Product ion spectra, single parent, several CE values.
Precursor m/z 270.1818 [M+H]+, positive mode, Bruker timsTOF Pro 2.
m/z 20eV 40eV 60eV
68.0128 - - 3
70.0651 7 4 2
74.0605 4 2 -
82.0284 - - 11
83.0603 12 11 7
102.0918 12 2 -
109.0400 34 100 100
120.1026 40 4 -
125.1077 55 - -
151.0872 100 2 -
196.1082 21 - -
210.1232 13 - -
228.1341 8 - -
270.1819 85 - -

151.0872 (C8H11N2O+) is most intense at low collision energy but is overtaken by 109.0400 (C5H5N2O+) at high collision energy.
Question: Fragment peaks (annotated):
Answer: 210.1232 C10H16N3O2+, 196.1082 C9H14N3O2+, 151.0872 C8H11N2O+, 125.1077 C7H13N2+, 120.1026 C5H14NO2+, 109.0400 C5H5N2O+, 102.0918 C5H12NO+, 83.0603 C4H7N2+
Question: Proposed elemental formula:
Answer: C13H23N3O3
Question: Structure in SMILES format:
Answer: C(=O)(NC(CO)CCOC)c1cnn(C(C)C)c1C
